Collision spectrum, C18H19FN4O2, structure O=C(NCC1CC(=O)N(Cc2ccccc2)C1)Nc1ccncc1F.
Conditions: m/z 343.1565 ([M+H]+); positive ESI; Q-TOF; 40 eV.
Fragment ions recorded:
91.055 (64.1) = C7H7+
96.024 (2.9) = C5H3FN+
113.051 (100.0) = C5H6FN2+
139.031 (67.6) = C6H4FN2O+
205.134 (3.2) = C12H17N2O+
CCS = 176.0
